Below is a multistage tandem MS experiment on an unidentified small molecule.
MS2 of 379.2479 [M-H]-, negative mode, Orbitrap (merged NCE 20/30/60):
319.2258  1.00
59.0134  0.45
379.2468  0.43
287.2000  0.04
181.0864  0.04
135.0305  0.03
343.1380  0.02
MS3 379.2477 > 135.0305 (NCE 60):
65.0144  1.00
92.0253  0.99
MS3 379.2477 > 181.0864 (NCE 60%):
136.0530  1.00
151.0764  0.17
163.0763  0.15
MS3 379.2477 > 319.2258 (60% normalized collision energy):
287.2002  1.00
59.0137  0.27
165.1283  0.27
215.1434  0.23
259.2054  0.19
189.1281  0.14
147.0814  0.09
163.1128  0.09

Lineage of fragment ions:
C22H35O5- -(C12H22O2)-> C10H13O3-
C22H35O5- -(C2H4O2)-> C20H31O3-
formula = C22H36O5
class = Lipids and lipid-like molecules > Prenol lipids > Diterpenoids
smiles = CC(=O)OC1C(O)C(C)=C(CCC(C)CC(=O)O)C2(C)CCCC(C)(C)C12
name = 5-(4-acetyloxy-3-hydroxy-2,5,5,8a-tetramethyl-3,4,4a,6,7,8-hexahydronaphthalen-1-yl)-3-methylpentanoic acid
